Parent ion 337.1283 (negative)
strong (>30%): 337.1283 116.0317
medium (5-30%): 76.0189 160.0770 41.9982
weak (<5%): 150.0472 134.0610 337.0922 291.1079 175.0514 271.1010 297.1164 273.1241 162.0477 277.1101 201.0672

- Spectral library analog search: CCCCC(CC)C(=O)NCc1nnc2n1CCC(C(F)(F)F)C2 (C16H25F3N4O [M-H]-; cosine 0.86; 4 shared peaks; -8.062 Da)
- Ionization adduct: [M-H]-
- Formula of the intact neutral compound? C16H17F3N4O
- Looking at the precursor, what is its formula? C16H16F3N4O-
- MS2 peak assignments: 150.0472 C7H5FN3-, 134.0610 C8H8NO-, 41.9982 CNO-
- Elucidated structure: Cc1cccc(C(=O)NCc2nnc3n2CCC(C(F)(F)F)C3)c1
- Which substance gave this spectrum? 3-methyl-N-{[7-(trifluoromethyl)-5H,6H,7H,8H-[1,2,4]triazolo[4,3-a]pyridin-3-yl]methyl}benzamide
- MS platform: Orbitrap ID-X
- Collision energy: stepped or merged NCE 20/45/60
